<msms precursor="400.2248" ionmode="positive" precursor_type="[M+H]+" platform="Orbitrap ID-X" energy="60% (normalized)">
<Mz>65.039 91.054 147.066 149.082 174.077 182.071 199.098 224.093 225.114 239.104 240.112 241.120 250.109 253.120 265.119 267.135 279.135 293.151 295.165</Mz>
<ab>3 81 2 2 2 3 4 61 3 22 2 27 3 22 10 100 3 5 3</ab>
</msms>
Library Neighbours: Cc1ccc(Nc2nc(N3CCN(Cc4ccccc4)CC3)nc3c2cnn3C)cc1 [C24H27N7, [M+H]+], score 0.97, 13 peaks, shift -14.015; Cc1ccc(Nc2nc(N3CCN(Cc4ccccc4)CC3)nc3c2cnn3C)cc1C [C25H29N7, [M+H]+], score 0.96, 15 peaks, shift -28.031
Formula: C23H25N7
Precursor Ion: C23H26N7+
Fragments: 293.151 C16H17N6+, 267.135 C14H15N6+, 265.119 C14H13N6+, 253.120 C13H13N6+, 241.120 C12H13N6+, 239.104 C12H11N6+, 224.093 C12H10N5+, 91.054 C7H7+
Diagnostic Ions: 91.054 = benzyl/tropylium
Smiles: Cn1ncc2c(Nc3ccccc3)nc(N3CCN(Cc4ccccc4)CC3)nc21
